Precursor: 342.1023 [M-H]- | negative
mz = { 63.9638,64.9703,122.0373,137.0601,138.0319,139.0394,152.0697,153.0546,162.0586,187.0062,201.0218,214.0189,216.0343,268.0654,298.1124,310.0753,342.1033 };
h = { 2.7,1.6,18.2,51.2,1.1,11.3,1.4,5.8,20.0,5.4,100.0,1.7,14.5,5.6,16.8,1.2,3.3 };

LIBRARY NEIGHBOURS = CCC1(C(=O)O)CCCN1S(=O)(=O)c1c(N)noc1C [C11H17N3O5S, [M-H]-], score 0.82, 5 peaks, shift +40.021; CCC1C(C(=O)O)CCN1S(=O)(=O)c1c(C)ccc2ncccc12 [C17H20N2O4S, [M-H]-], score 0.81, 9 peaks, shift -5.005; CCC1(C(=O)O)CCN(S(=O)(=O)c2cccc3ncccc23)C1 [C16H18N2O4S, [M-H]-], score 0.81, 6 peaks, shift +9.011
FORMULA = C15H21NO6S
FRAGMENTS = 298.1124 C14H20NO4S-; 201.0218 C8H9O4S-; 162.0586 C6H12NO2S-; 137.0601 C8H9O2-; 122.0373 C7H6O2-
NEUTRAL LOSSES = CO2 (carbon dioxide) to 298.1124
NAME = 1-(3,5-dimethoxybenzenesulfonyl)-3-methylpiperidine-4-carboxylic acid
SMILES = COc1cc(OC)cc(S(=O)(=O)N2CCC(C(=O)O)C(C)C2)c1
INSTRUMENT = Bruker timsTOF Pro 2
COLLISION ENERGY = 40 eV
CCS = 178.8
